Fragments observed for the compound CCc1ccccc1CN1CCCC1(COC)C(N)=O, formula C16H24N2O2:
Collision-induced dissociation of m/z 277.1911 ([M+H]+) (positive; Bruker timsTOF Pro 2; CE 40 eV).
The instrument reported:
strong (>30%): 91.0547 [C7H7+] 119.0860 [C9H11+]
medium (5-30%): 103.0548 [C8H7+] 104.0626 [C8H8+] 117.0705 [C9H9+]
weak (<5%): 77.0392 [C6H5+] 93.0705 [C7H9+] 114.0916 [C6H12NO+] 115.0549 [C9H7+]
Ion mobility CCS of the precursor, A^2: 163.4
